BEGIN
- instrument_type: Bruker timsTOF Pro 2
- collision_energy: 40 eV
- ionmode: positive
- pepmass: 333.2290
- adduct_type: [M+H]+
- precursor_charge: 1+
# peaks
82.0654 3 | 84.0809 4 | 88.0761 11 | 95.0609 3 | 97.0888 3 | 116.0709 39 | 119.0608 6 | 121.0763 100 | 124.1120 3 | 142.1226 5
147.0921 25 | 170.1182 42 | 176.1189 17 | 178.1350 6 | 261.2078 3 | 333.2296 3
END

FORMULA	C18H28N4O2
SMILES	N1(c2ccccn2)CCN(CC2CCCN(C(C)C(=O)O)C2)CC1
